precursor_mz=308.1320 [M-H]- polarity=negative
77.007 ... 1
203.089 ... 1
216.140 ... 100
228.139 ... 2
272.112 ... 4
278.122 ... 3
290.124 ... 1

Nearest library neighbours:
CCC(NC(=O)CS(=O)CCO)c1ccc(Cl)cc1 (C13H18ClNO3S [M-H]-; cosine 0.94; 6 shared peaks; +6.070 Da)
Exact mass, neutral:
309.1399
From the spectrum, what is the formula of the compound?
C16H23NO3S
Give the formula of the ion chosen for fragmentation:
C16H22NO3S-
What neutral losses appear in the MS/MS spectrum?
CH2O (formaldehyde) to 278.122, H4O2 (two waters) to 272.112
Groups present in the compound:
amide, alcohol, benzene ring
Elucidated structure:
CC(NC(=O)CS(=O)CCO)c1ccc2c(c1)CCCC2
Which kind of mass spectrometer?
Bruker timsTOF Pro 2
Energy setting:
20 eV
CCS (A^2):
182.2
